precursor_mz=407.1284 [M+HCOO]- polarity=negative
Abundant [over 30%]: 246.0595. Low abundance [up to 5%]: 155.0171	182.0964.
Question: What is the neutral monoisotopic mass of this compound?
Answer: 362.1300
Question: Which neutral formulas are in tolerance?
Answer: C18H22N2O4S (+0.5 ppm), C17H24ClFO5 (+1.6 ppm), C20H23ClO4 (+4.7 ppm), C12H24F2N2O6S (-5.8 ppm); 100 CHNOPSFCl formulas within 10 ppm
Question: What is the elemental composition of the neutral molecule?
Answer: C18H22N2O4S
Question: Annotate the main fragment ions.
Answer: 246.0595 C13H12NO2S-; 155.0171 C7H7O2S-
Question: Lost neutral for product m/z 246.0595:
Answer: C6H11NO4
Question: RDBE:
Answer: 9
Question: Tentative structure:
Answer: Cc1ccc(S(=O)(=O)N(CCC(=O)NCCO)c2ccccc2)cc1
Question: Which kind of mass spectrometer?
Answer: Bruker timsTOF Pro 2
Question: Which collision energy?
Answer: 40 eV
Question: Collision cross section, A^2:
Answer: 188.6
